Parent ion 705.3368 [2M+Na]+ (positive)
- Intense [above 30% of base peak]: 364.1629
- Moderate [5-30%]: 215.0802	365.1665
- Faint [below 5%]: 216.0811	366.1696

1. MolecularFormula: C19H23N3O3
2. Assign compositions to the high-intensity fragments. 364.1629 C19H23N3NaO3+, 215.0802 C10H12N2NaO2+
3. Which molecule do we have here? 2-tert-butyl-N-(2-hydroxy-2,3-dihydro-1H-inden-1-yl)-4-methyl-6-oxo-1,6-dihydropyrimidine-5-carboxamide
4. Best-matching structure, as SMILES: Cc1nc(C(C)(C)C)[nH]c(=O)c1C(=O)NC1c2ccccc2CC1O
5. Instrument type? Bruker timsTOF Pro 2
6. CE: stepped 20/40/60 eV
7. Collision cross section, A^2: 271.9
